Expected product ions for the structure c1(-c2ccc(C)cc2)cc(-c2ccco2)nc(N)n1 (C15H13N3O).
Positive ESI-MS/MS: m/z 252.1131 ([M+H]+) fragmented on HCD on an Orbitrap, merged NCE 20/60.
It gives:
+ [≤ 5 %] at m/z 165.0700, 115.0542, 167.0731, 142.0652, 118.0288, 118.0651, 223.1106 [C14H13N3+], 166.0779, 194.0727, 206.0840 [C14H10N2+], 65.0385.
++ [5–30 %] at m/z 143.0604, 235.0868 [C15H11N2O+], 180.0810, 192.0683 [C13H8N2+].
+++ [> 30 %] at m/z 252.1131 [C15H14N3O+].
